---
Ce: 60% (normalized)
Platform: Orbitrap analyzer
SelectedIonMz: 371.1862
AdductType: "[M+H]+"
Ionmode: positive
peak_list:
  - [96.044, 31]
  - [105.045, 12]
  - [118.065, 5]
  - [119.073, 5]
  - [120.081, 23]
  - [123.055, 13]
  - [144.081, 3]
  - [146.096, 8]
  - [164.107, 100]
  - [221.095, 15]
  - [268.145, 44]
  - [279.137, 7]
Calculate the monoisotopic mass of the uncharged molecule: 370.1794. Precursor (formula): C23H23N4O+. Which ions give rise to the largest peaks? 164.107 C10H14NO+; 146.096 C10H12N+; 120.081 C8H10N+. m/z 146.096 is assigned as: C10H12N+. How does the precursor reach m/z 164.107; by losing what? C13H9N3. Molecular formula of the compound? C23H22N4O. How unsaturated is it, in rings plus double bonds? 15. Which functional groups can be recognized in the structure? aniline nitrogen; benzene ring; pyridine; morpholine; imidazole. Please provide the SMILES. c1ccc(Nc2c(-c3ccc(N4CCOCC4)cc3)nc3ccccn23)cc1.
